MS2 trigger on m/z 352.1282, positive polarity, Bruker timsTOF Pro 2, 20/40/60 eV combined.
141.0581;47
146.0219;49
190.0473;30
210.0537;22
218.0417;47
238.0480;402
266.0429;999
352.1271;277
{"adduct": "[M+H]+", "neutral_mass": "351.1195", "candidate_formulas": "C17H16F3N3O2 (+4.2 ppm), C11H18FN5O7 (+5.4 ppm), C13H23Cl2N5O2 (-5.6 ppm); 79 CHNOPSFCl formulas within 10 ppm", "formula": "C17H16F3N3O2", "smiles": "NC1CCN(C(=O)c2ccc(Oc3ccc(C(F)(F)F)cn3)cc2)C1", "name": "1-(4-{[5-(trifluoromethyl)pyridin-2-yl]oxy}benzoyl)pyrrolidin-3-amine"}
